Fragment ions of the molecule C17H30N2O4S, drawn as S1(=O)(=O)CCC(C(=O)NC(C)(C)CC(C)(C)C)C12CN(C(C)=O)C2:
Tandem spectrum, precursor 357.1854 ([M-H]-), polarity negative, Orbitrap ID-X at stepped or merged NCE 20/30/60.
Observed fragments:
357.1850 ... 92%; 293.2229 ... 60%; 291.2073 ... 49%; 234.1856 ... 30%; 232.1699 ... 12%; 138.0918 ... 40%; 122.0606 ... 28%; 120.0450 ... 12%; 64.9697 ... 42%; 63.9619 ... 100%; 58.0293 ... 40%; 41.9981 ... 13%
